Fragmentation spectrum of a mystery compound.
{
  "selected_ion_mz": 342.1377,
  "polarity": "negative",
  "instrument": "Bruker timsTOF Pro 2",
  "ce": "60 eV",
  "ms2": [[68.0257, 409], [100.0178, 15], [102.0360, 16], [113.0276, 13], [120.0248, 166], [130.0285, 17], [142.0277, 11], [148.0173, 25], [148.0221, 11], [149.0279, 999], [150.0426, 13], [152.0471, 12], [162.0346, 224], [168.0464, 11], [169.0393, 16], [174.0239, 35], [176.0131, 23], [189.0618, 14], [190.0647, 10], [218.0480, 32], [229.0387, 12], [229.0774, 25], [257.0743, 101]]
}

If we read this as [M-H]-, the neutral should be 342.1377 + 1.0073 = 343.1450 Da.
Of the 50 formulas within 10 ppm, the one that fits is C17H18FN5O2 (+1.5 ppm, RDBE 11).
Reading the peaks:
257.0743 C14H10FN2O2-, loss of C3H7N3
120.0248 C7H3FN-, loss of C10H14N4O2
68.0257 C2H2N3-, loss of C15H15FN2O2
Bond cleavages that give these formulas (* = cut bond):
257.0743 *CC1CCCN1C(=O)c1cc2c(O*)ccc(F)c2[nH]1
68.0257 *n1ccnn1
This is 7-fluoro-4-methoxy-2-[(2S)-2-[(1H-1,2,3-triazol-1-yl)methyl]pyrrolidine-1-carbonyl]-1H-indole (C17H18FN5O2): COc1ccc(F)c2[nH]c(C(=O)N3CCCC3Cn3ccnn3)cc12
